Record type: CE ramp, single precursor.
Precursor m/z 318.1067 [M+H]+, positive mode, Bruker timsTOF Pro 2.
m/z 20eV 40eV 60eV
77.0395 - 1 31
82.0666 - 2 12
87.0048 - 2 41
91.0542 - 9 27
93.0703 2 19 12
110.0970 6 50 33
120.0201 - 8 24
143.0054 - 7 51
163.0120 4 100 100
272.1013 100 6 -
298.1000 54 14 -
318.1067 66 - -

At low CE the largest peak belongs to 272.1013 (C12H13F3N3O+); by high CE, 163.0120 (C5H2F3N2O+) is largest.
What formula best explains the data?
C13H14F3N3O3
Translate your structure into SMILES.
O=C(c1[nH]ncc1C(F)(F)F)N1CCC2(C(=O)O)CCCC12
